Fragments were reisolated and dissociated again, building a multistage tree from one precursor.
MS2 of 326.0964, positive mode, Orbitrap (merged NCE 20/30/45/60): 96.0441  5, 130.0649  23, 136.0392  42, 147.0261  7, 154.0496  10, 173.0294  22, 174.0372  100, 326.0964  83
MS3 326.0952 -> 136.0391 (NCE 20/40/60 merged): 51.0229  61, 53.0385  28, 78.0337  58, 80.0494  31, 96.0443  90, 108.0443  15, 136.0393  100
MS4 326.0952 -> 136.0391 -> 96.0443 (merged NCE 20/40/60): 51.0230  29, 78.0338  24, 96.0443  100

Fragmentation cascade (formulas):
C17H16N3O2S+ -(C10H10N2S)-> C7H6NO2+ -(C2O)-> C5H6NO+
Q: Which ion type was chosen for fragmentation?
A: [M+H]+
Q: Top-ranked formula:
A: C17H15N3O2S
Q: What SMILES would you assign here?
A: COc1ncccc1C(=O)NCc1cccnc1-c1ccsc1
